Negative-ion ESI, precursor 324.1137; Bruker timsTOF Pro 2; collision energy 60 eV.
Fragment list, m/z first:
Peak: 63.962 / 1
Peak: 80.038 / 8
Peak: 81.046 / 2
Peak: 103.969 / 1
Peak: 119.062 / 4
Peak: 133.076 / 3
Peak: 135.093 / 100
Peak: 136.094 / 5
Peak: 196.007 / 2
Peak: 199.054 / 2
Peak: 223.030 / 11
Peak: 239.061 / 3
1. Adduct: [M-H]-
2. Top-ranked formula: C13H19N5O3S
3. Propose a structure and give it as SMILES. CC(C)c1nc(NS(=O)(=O)c2cn3c(n2)CCCC3C)no1
